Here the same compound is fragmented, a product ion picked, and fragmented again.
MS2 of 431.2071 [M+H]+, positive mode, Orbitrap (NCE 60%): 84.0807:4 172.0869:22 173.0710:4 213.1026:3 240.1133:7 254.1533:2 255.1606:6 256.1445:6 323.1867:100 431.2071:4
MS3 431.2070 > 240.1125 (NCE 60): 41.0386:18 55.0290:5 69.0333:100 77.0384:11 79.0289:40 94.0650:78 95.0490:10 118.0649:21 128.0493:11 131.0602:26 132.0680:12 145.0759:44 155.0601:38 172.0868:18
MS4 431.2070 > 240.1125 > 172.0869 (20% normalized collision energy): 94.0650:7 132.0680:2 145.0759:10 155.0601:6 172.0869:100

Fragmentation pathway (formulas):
C25H27N4O3+ -(C11H13NO2)-> C14H14N3O+ -(C4H4O)-> C10H10N3+
formula: C25H26N4O3
smiles: CC1Oc2ccccc2OC1C(=O)Nc1ccc(-c2ccc(N3CCCCC3)nn2)cc1
